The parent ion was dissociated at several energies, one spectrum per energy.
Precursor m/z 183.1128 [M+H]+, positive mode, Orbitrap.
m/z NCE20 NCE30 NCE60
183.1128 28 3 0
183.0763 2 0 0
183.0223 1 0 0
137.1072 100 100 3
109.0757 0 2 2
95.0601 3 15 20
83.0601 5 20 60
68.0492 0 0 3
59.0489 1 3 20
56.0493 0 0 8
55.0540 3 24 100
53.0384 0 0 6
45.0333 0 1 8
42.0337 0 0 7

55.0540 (C4H7+) becomes the base peak at high energy, while 137.1072 (C8H13N2+) holds that role at low energy.
- Assigned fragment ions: 137.1072 C8H13N2+; 95.0601 C5H7N2+; 83.0601 C4H7N2+; 59.0489 C3H7O+; 55.0540 C4H7+
- Formula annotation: C9H14N2O2
- Annotated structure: n1cc(C)cn1C(C(=O)O)C(C)C
